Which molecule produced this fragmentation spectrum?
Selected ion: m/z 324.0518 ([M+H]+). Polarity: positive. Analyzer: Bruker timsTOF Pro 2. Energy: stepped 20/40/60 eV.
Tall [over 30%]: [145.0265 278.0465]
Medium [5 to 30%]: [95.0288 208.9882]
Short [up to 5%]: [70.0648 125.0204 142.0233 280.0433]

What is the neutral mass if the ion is [M+H]+? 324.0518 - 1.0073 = 323.0445 Da.
Formula: C12H12F3NO4S, +1.9 ppm, RDBE 6 (one of 85 candidates at 10 ppm).
Fragment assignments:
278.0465 C11H11F3NO2S+, loss of formic acid (or H2O + CO) (CH2O2)
208.9882 C7H4F3O2S+, loss of C5H9NO2
145.0265 C7H4F3+, loss of C5H9NO4S
The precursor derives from 1-[2-(trifluoromethyl)benzenesulfonyl]pyrrolidine-2-carboxylic acid (C12H12F3NO4S), SMILES c1ccc(C(F)(F)F)c(S(=O)(=O)N2CCCC2C(=O)O)c1.
